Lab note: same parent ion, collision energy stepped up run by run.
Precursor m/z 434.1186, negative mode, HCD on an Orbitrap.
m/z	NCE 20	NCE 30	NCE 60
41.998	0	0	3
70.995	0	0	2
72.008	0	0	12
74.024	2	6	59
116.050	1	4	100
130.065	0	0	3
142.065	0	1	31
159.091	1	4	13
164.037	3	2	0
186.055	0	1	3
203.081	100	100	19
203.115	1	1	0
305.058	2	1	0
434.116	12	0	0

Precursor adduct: [M-H]-
State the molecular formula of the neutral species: C23H21N3O4S
Structure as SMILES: c1ccc(OC)cc1-c1nc(CC(=O)NC(Cc2c[nH]c3ccccc23)C(=O)O)cs1
